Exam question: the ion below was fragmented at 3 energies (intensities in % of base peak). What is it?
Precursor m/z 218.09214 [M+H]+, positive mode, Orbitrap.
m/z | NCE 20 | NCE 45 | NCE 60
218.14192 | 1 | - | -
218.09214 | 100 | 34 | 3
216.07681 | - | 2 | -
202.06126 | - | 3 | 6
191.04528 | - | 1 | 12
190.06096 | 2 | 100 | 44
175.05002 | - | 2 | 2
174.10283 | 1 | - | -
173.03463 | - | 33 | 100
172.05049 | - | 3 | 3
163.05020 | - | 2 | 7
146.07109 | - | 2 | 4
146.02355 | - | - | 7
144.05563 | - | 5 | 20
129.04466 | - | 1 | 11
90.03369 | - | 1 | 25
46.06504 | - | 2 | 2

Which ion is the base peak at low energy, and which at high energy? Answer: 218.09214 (C11H12N3O2+) and 173.03463 (C9H5N2O2+), respectively.
1. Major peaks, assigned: 190.06096 C9H8N3O2+, 173.03463 C9H5N2O2+, 144.05563 C8H6N3+, 129.04466 C8H5N2+
2. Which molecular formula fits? C11H11N3O2
3. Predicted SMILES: CCNc1ncnc2cc(C(=O)O)ccc12
